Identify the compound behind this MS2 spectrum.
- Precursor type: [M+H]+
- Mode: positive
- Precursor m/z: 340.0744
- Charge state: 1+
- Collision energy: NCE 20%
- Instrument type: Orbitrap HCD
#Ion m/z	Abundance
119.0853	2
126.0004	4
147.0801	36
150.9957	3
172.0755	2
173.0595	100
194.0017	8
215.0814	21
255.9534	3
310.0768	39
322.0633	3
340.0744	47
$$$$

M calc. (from [M+H]+): 340.0744 - 1.0073 = 339.0671 Da
formula_candidates=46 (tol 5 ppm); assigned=C17H13N3O3S; error=-1.9 ppm; rdbe=13
Observed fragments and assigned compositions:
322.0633 C17H12N3O2S+, loss of water (H2O)
194.0017 C7H4N3O2S+, loss of C10H10O
173.0595 C11H9O2+, loss of C6H5N3OS
147.0801 C10H11O+, loss of C7H3N3O2S
Cleaved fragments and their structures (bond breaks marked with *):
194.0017 *C(=O)Nc1nonc1-c1cccs1
173.0595 *C(=O)c1oc2cc(C)ccc2c1C
147.0801 *c1oc2cc(C)ccc2c1C
These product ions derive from Cc1ccc2c(C)c(C(=O)Nc3nonc3-c3cccs3)oc2c1, molecular formula C17H13N3O3S.
